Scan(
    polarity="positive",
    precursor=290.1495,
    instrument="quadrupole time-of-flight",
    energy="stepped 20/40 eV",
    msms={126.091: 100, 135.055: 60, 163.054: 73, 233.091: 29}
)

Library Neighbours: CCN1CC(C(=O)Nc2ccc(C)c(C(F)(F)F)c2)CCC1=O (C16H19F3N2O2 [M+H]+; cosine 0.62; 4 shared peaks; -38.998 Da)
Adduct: [M+H]+
Formula: C15H19N3O3
Precursor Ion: C15H20N3O3+
Rdbe: 8
Groups: amide, lactam, secondary amine, benzene ring, pyrrolidine
Smiles: C1(=O)COc2cc(NC(=O)C3CCNC3CC)ccc2N1
